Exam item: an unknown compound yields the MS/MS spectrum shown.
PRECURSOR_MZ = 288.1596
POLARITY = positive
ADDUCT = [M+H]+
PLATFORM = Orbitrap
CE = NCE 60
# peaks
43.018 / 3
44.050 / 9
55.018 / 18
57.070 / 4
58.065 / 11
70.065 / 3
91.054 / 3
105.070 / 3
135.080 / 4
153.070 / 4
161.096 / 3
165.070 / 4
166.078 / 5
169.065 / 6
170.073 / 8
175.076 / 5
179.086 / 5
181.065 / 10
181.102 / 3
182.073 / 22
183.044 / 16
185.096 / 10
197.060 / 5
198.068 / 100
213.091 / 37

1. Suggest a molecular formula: C17H21NO3
2. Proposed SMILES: c12c(OC)ccc3c1C1(C=CC(O)CC1O2)CCN(C)C3
3. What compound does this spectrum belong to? galanthamine
4. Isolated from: Narcissus confusus, Lycoris sanguinea, Lycoris radiata and others
